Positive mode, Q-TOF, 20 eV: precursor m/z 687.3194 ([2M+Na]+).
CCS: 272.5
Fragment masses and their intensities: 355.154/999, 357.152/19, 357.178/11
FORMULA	C17H21FN4O2
FRAGMENTS	355.154 C17H21FN4NaO2+
